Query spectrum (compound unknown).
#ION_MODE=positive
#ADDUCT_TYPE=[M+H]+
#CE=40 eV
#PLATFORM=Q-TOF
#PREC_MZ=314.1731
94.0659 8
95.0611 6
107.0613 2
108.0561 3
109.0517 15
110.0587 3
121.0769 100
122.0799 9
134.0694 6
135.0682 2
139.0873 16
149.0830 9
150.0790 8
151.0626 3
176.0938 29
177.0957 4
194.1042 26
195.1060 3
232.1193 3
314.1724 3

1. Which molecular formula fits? C15H19N7O
2. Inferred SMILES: Cc1cnn(CC2CN(c3cc(C)nc4ncnn34)CCO2)c1
